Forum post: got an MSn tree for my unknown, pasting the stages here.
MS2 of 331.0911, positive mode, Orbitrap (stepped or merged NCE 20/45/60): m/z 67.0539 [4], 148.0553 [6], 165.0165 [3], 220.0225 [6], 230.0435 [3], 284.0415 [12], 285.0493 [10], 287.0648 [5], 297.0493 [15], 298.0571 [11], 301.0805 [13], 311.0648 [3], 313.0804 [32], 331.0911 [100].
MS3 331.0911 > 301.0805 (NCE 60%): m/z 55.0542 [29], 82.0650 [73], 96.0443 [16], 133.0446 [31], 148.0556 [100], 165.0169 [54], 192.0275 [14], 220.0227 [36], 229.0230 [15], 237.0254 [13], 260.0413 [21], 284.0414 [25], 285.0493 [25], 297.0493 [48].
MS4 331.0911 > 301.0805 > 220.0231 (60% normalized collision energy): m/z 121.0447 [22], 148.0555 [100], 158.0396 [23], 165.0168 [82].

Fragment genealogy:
C17H16FN2O2S+ -(CH2O)-> C16H14FN2OS+
ADDUCT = [M+H]+
FORMULA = C17H15FN2O2S
SMILES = O=c1[nH]c(C2CCOCC2)nc2cc(-c3ccc(F)cc3)sc12
